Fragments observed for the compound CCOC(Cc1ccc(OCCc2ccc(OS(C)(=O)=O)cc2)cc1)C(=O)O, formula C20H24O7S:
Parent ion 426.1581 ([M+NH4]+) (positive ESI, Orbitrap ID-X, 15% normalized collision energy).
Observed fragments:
ProductMz | Height | ion
199.0425 | 100 | C9H11O3S+
227.0741 | 4 | 
317.0856 | 6 | C17H17O4S+
335.0960 | 24 | C17H19O5S+
363.0880 | 16 | 
363.1275 | 80 | C19H23O5S+
426.1610 | 4 | 
